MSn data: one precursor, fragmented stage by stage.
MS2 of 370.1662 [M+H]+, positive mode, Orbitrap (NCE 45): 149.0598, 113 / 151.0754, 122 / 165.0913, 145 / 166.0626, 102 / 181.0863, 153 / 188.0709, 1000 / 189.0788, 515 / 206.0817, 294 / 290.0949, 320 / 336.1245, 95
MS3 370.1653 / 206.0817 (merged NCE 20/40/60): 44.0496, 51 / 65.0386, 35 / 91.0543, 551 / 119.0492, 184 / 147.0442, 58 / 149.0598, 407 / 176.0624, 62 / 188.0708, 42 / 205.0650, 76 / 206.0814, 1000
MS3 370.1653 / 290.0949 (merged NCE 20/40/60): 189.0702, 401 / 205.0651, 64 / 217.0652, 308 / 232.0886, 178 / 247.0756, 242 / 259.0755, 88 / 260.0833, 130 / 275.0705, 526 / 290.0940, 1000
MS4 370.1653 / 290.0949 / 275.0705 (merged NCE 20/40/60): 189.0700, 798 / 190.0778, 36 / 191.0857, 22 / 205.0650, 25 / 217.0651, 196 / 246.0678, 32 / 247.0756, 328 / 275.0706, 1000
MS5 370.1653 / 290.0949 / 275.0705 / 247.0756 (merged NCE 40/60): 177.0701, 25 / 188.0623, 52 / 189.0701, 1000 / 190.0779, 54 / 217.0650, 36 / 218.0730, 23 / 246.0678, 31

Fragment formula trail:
C21H24NO5+, minus C2H10NO2 gives C19H14O3+, minus CH3 gives C18H11O3+, minus CO gives C17H11O2+
{"formula": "C21H23NO5", "class": "Alkaloids and derivatives / Protopine alkaloids", "smiles": "COc1ccc2c(c1OC)CN(C)CCc1cc3c(cc1C(=O)C2)OCO3", "name": "Allocryptopine"}
